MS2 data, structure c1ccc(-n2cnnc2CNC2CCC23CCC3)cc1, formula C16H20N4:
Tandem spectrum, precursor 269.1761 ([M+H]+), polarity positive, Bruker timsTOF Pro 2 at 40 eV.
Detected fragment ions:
mzs <- c(77.040, 91.055, 93.071, 95.086, 104.050, 124.113, 146.072)
intensities <- c(5, 5, 3, 13, 2, 3, 100)
CCS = 167.3
